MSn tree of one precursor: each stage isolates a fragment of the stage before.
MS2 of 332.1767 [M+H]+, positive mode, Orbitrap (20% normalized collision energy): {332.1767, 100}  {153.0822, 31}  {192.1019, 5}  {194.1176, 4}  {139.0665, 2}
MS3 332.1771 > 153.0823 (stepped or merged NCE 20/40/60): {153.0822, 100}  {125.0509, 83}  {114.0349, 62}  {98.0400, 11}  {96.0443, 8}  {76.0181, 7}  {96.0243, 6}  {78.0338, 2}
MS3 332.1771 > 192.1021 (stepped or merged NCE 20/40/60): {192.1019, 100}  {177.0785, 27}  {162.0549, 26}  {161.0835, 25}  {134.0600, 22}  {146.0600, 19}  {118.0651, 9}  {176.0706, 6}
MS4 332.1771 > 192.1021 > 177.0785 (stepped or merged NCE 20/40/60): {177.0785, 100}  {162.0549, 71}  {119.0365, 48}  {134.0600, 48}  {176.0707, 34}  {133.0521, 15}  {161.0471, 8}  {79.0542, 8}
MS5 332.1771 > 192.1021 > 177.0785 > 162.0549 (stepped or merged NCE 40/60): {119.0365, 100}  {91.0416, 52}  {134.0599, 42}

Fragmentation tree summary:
C18H23FN3O2+ -(C10H13NO2)-> C8H10FN2+
C18H23FN3O2+ -(C7H9FN2)-> C11H14NO2+ -(CH3)-> C10H11NO2+ -(CH3)-> C9H8NO2+
Formula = C18H22FN3O2
Smiles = COc1cc(OC)cc(N2CCCN(c3cccc(F)n3)CC2)c1
